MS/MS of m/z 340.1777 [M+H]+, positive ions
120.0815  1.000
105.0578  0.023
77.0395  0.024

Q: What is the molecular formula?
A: C18H21N5O2
Q: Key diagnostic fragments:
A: 77.0395 = phenyl
Q: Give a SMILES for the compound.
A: Cc1nc(C#N)c(N2CCN(C(=O)CN(C)c3ccccc3)CC2)o1
Q: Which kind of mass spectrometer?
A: Bruker timsTOF Pro 2
Q: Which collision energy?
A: 40 eV
Q: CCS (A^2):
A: 178.1
